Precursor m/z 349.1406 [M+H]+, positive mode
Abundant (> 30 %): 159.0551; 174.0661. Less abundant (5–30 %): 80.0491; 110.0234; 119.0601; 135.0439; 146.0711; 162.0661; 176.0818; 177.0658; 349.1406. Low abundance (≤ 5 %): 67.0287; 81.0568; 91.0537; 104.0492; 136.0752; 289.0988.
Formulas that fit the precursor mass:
C18H16N6O2 (-0.4 ppm), C15H25FN2O2S2 (-2.4 ppm), C13H16F4N6O (+3.3 ppm); 42 CHNOPSFCl formulas within 5 ppm
Formula:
C18H16N6O2
Proposed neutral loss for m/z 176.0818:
C9H7N3O
Degree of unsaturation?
14
SMILES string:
Cn1nc(C(=O)N2CCc3nc4cc[nH]n4c(=O)c3C2)c2ccccc21
Instrument:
Orbitrap ID-X
Energy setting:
merged NCE 20/30/60
